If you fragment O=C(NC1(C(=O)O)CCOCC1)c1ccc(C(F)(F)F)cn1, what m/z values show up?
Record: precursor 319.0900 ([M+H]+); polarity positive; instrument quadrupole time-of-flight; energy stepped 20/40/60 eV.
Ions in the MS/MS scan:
82.0660 12
83.0500 4
126.0153 9
146.0217 100
164.0325 7
173.0325 6
174.0168 17
191.0436 4
237.0645 10
243.0747 12
255.0747 42
273.0853 79
319.0905 6
Ion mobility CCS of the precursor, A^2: 165.7
